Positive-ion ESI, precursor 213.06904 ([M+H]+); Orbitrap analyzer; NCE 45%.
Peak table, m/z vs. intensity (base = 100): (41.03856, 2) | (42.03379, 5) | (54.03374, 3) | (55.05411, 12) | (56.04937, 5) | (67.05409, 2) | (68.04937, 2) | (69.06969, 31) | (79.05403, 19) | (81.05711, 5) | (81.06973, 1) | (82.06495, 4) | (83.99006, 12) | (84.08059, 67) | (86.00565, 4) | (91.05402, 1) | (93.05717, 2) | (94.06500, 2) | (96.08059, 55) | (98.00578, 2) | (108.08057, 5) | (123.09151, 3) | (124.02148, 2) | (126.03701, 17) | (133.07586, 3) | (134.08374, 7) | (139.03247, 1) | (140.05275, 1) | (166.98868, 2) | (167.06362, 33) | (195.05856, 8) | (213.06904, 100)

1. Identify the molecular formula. C9H12N2O2S
2. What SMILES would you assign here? O=C(O)c1csc(N2CCCCC2)n1
